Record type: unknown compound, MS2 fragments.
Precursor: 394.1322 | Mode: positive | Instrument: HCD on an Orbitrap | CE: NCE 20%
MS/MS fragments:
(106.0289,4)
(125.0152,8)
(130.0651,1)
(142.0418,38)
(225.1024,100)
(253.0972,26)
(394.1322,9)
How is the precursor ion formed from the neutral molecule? [M+H]+. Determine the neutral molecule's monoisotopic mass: 393.1244. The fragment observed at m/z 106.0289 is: C6H4NO+. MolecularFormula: C22H20ClN3O2. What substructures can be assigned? amide, benzene ring, pyridine, aryl chloride. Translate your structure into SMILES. c1ccncc1C(=O)NC(Cc1ccccc1)C(=O)NCc1ccccc1Cl.
